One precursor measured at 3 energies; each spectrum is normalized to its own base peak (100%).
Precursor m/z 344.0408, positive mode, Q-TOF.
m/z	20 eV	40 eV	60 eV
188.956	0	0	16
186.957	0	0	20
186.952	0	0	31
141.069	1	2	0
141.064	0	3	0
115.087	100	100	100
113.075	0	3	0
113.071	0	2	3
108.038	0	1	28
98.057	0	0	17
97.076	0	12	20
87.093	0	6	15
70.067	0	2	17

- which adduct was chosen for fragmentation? [M+H]+
- Can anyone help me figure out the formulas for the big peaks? 186.957 C7H5BrF+, 115.087 C5H11N2O+, 108.038 C7H5F+, 97.076 C5H9N2+, 87.093 C4H11N2+, 70.067 C4H8N+
- Best-fit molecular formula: C13H15BrFN3O2
- Any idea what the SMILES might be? C1CN(C)C(=O)C1NC(=O)NCc1cc(F)cc(Br)c1
